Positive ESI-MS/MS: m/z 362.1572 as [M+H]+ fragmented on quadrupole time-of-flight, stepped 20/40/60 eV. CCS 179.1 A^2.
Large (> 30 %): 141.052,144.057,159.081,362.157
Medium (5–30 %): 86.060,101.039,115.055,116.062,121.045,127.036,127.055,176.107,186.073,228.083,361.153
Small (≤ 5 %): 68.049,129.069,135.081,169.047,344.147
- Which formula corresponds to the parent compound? C20H21F2NO3
- Elucidated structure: COc1cccc(C2CC(O)CN2C(=O)CCc2cc(F)ccc2F)c1
